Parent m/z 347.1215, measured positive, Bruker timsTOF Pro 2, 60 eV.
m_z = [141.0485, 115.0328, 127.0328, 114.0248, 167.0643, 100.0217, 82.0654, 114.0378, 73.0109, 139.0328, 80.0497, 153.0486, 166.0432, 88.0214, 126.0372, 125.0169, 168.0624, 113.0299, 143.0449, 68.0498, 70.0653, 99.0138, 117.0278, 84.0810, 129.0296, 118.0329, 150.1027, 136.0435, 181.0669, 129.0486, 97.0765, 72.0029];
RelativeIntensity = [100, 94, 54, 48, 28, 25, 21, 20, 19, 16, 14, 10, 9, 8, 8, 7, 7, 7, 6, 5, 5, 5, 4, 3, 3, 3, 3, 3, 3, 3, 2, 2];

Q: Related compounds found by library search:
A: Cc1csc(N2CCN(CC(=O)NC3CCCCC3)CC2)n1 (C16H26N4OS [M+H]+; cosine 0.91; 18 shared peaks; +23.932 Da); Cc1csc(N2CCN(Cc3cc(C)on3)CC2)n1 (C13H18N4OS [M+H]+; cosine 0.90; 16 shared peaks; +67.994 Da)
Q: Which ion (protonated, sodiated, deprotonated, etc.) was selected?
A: [M+H]+
Q: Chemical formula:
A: C13H22N4O3S2
Q: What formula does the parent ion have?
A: C13H23N4O3S2+
Q: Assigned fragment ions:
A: 141.0485 C6H9N2S+, 127.0328 C5H7N2S+, 115.0328 C4H7N2S+
Q: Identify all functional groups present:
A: amide; sulfone; tertiary amine; piperazine; thiazole
Q: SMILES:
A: c1(C)csc(N2CCN(CCS(=O)(=O)CCC(N)=O)CC2)n1
Q: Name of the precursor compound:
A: 3-{2-[4-(4-methyl-1,3-thiazol-2-yl)piperazin-1-yl]ethanesulfonyl}propanamide
